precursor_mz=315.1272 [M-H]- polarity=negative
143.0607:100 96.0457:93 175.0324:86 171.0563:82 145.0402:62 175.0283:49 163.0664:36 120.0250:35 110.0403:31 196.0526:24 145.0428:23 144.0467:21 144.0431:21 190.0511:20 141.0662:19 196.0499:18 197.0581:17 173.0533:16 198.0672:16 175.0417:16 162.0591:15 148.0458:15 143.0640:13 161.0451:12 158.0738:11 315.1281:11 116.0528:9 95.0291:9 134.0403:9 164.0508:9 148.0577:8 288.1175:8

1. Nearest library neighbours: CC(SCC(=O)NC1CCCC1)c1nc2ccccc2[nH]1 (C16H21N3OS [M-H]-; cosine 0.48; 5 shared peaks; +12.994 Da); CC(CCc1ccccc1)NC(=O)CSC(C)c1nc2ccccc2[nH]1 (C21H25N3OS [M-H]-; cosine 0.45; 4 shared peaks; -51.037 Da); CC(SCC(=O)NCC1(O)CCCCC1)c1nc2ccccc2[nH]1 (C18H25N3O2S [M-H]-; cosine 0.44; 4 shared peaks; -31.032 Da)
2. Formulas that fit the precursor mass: C8H19ClF2N8O (+2.0 ppm), C16H17FN4O2 (+2.9 ppm), C16H26ClO2P (-4.5 ppm), C11H17F5N4O (+7.0 ppm); 48 CHNOPSFCl formulas within 10 ppm
3. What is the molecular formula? C16H17FN4O2
4. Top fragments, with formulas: 145.0402 C8H5N2O-, 143.0607 C9H7N2-, 96.0457 C5H6NO-
5. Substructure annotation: amide; lactam; benzene ring; pyrazole; aryl fluoride
6. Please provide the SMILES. N1C(=O)CCCC1C(=O)Nc1cnn(-c2ccccc2F)c1C
7. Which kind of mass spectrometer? Bruker timsTOF Pro 2
8. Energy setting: 40 eV
9. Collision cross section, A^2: 180.3
